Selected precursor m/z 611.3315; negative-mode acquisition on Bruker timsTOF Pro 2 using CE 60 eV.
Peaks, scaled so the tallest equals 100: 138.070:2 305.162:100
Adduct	[2M-H]-
Formula	C15H22N4O3
Groups	amide; piperidine
Smiles	CC1(C(=O)N2CCCC(c3nc(=O)[nH][nH]3)C2)CC2CCC1O2
